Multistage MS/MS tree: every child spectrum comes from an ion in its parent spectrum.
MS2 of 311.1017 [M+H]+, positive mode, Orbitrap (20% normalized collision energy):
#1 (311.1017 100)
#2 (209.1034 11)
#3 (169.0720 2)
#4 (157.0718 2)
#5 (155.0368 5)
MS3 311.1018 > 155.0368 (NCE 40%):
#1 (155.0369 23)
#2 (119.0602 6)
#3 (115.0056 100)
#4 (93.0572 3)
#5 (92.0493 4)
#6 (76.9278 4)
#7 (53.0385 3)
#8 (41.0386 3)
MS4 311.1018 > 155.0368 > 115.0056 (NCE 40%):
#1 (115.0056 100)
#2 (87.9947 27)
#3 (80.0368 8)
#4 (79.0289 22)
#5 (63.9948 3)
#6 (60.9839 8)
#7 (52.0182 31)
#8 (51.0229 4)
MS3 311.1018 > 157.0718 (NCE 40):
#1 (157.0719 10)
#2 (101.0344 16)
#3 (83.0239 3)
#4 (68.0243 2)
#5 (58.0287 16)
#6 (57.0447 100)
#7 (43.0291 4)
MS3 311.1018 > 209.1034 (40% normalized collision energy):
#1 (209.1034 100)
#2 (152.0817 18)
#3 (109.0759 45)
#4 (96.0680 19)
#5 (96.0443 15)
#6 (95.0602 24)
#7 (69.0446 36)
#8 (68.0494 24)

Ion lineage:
C12H16ClN6O2+ -(C5H8N4O2)-> C7H8ClN2+ -(C3H4)-> C4H4ClN2+
C12H16ClN6O2+ -(C7H7ClN2)-> C5H9N4O2+
C12H16ClN6O2+ -(C3H3ClN2)-> C9H13N4O2+
Formula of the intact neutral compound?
C12H15ClN6O2
Assigned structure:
COc1nc(OC)nc(N2CC(Cn3cc(Cl)cn3)C2)n1
